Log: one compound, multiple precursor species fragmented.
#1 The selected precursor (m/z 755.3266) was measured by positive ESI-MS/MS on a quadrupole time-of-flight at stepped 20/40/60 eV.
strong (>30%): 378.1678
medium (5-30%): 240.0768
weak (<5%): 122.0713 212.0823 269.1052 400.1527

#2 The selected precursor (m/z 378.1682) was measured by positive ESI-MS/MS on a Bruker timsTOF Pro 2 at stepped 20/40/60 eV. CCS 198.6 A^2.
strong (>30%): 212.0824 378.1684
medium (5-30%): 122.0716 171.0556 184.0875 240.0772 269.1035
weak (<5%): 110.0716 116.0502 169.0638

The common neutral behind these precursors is 377.1597 from 755.3266 as [2M+H]+; 377.1609 from 378.1682 as [M+H]+.
Write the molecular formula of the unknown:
C19H19N7O2
Fragmentation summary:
from the [2M+H]+ precursor, 378.1678 C19H20N7O2+, 240.0768 C13H10N3O2+, 122.0713 C6H8N3+
Inferred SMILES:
Cc1nn(C)c2nc(-c3ccco3)cc(C(=O)NCc3nnc4n3CCC4)c12
